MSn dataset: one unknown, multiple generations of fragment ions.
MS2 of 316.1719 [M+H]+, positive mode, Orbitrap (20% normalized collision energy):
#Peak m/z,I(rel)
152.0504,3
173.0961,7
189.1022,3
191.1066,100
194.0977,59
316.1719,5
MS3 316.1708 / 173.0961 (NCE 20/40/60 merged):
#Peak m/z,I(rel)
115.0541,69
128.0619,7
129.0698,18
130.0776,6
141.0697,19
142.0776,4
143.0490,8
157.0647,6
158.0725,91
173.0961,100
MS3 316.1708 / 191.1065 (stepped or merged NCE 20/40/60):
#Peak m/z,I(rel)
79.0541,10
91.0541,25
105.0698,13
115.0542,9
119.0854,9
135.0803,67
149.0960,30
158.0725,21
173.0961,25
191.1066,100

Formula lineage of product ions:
C19H23FNO2+, minus C7H10FNO gives C12H13O+
C19H23FNO2+, minus C7H8FN gives C12H15O2+
FORMULA: C19H22FNO2
SMILES: COc1ccc(CCCC(=O)Nc2cccc(F)c2C)c(C)c1
